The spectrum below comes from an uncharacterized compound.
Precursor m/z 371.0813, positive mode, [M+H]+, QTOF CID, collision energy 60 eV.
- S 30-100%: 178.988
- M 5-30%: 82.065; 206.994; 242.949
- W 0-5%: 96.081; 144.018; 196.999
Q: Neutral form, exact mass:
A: 370.0730
Q: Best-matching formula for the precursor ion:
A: C14H19ClF3N2O2S+
Q: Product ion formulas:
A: 242.949 C7H3ClF3O2S+, 178.988 C7H3ClF3+, 82.065 C5H8N+
Q: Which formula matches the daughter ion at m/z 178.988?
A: C7H3ClF3+
Q: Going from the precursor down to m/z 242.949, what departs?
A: C7H16N2
Q: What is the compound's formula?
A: C14H18ClF3N2O2S
Q: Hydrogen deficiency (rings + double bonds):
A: 5
Q: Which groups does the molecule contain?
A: secondary amine; sulfonamide; benzene ring; piperidine; trifluoromethyl; aryl chloride
Q: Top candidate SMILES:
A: CNCC1CCCN(S(=O)(=O)c2ccc(Cl)c(C(F)(F)F)c2)C1
Q: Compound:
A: ({1-[4-chloro-3-(trifluoromethyl)benzenesulfonyl]piperidin-3-yl}methyl)(methyl)amine
